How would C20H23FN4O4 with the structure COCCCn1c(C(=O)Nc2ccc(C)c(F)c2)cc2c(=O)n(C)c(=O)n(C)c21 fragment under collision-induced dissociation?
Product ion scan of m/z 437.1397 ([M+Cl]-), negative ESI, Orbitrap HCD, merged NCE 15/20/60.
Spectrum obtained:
TALL [> 30 %]: 178.0613 [C8H8N3O2-] 401.1632 [C20H22FN4O4-]
MEDIUM [5–30 %]: 163.0379 329.1048
SHORT [≤ 5 %]: 164.0872
